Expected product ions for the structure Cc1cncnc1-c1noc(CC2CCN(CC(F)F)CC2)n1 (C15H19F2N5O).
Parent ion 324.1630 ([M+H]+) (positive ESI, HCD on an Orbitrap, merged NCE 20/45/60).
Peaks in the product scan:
m/e, Relative
146.077, 100
324.163, 72
135.066, 18
83.049, 7
92.030, 6
93.044, 6
144.062, 6
126.071, 6
67.054, 4
95.073, 3
94.046, 3
79.054, 3
